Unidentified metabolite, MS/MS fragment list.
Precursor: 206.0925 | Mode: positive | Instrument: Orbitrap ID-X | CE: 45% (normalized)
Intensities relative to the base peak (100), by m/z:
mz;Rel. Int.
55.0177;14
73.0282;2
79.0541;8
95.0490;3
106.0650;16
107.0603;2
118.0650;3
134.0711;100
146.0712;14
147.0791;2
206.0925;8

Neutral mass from [M+H]+: 206.0925 - 1.0073 = 205.0852 Da.
2 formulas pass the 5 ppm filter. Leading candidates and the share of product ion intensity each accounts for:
C10H11N3O2 +0.5 ppm, 100%
C5H12ClN7 +4.6 ppm, 0%
Since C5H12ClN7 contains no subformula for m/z 134.0711, and C10H11N3O2 yields C7H8N3+, the latter is preferred.
Record: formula C10H11N3O2; mass accuracy +0.5 ppm; RDBE 7; chosen by fragment support.
Taking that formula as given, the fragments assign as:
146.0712 C8H8N3+, loss of acetic acid (C2H4O2)
134.0711 C7H8N3+, loss of C3H4O2
55.0177 C3H3O+, loss of C7H9N3O
Bond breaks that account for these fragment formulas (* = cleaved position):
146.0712 *Cn1cc2cc(C)cnc2n1
134.0711 *n1cc2cc(C)cnc2n1
55.0177 *CCC(*)=O
These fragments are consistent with 3-(5-methyl-2H-pyrazolo[3,4-b]pyridin-2-yl)propanoic acid, C10H11N3O2 (Cc1cnc2nn(CCC(=O)O)cc2c1).
Isomeric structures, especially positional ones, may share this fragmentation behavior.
